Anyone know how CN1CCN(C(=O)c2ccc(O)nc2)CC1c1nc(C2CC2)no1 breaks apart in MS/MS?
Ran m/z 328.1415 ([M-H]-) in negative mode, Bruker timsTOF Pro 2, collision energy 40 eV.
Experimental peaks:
218.0936:100[C11H12N3O2-] 121.0164:97 203.0704:43 93.0211:36 202.0616:4[C10H8N3O2-] 175.0519:3[C9H7N2O2-] 190.0625:2[C9H8N3O2-]
